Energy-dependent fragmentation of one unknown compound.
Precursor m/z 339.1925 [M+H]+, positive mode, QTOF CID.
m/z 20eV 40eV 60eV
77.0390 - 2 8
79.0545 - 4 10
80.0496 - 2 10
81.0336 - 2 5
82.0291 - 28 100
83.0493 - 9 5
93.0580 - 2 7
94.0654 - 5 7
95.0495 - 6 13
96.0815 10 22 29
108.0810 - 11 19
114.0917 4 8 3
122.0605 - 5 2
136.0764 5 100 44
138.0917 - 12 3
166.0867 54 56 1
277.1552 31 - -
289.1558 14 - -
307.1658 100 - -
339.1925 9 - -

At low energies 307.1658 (C16H23N2O4+) dominates the spectrum; 82.0291 (C4H4NO+) does so at high energies.
formula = C17H26N2O5
smiles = C1N(C(=O)C2(c3cc(C)no3)CCOCC2)CCCC1(CO)OC
